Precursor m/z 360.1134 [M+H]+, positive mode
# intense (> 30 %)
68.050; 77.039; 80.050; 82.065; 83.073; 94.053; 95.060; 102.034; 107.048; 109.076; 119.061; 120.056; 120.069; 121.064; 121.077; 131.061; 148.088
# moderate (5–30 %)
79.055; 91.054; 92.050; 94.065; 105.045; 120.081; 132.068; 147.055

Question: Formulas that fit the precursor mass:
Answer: C9H23ClN7O2PS (+0.3 ppm), C16H17N5O3S (+2.5 ppm), C10H19ClF5N3O3 (+7.3 ppm); 92 CHNOPSFCl formulas within 10 ppm
Question: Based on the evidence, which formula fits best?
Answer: C16H17N5O3S
Question: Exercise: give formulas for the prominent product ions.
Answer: 121.077 C7H9N2+; 120.056 C6H6N3+; 119.061 C7H7N2+; 102.034 C7H4N+; 83.073 C5H9N+; 82.065 C5H8N+; 77.039 C6H5+; 68.050 C4H6N+
Question: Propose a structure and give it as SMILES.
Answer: c1ccc(C#N)c(S(=O)(=O)N2CCCC(c3cc(C(N)=O)[nH]n3)C2)c1
Question: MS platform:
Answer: Bruker timsTOF Pro 2
Question: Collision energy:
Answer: 60 eV
Question: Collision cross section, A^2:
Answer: 176.3
